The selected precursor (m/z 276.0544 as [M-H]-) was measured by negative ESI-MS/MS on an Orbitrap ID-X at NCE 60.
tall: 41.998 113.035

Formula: C13H12ClN3O2
Rdbe: 9
Groups: imide; urea; benzene ring; indole; aryl chloride
Name: Necrostatin 2
Smiles: CN1C(=O)NC(Cc2c[nH]c3c(Cl)cccc23)C1=O
